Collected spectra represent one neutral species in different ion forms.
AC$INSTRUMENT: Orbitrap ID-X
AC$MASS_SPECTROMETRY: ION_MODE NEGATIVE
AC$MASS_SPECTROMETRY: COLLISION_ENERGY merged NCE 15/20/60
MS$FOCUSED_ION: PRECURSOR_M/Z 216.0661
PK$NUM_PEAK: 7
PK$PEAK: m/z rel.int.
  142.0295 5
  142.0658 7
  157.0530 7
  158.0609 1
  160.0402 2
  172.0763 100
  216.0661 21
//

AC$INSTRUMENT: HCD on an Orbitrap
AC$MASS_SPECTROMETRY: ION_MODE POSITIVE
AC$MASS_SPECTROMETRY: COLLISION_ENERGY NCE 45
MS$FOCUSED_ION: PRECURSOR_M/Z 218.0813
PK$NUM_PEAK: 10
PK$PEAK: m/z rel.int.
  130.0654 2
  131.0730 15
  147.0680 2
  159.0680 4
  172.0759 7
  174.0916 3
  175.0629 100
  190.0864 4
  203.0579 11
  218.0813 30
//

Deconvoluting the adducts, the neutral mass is 217.0734 from 216.0661 as [M-H]-, 217.0740 from 218.0813 as [M+H]+.
- Molecular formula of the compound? C12H11NO3
- Write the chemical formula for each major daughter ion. from the [M+H]+ precursor, 203.0579 C11H9NO3+, 175.0629 C10H9NO2+, 172.0759 C11H10NO+, 159.0680 C10H9NO+, 131.0730 C9H9N+
- Predicted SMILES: COc1ccc2nc(C)cc(C(=O)O)c2c1
